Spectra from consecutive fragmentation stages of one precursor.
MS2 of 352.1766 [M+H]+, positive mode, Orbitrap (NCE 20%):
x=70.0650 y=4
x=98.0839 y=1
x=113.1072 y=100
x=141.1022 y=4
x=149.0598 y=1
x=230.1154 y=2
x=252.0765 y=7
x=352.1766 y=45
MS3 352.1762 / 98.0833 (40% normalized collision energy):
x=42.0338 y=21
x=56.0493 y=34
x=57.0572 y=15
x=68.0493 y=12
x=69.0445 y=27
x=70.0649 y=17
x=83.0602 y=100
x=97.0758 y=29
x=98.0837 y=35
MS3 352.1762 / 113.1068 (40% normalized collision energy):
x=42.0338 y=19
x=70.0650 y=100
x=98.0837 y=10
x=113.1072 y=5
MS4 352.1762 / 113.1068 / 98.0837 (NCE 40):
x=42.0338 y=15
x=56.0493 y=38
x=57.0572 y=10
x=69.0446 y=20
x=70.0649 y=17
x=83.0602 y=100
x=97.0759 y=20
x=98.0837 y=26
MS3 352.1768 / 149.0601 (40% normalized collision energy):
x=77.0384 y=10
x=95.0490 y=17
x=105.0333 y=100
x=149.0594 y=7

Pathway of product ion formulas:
C19H22N5O2+, minus C14H12N3O2 gives C5H10N2+
C19H22N5O2+, minus C13H9N3O2 gives C6H13N2+, minus CH3 gives C5H10N2+
formula: C19H21N5O2
class: 1,4-benzodiazepines
smiles: CN1CCN(CC(=O)N2c3ccccc3C(=O)Nc3cccnc32)CC1
name: pirenzepine
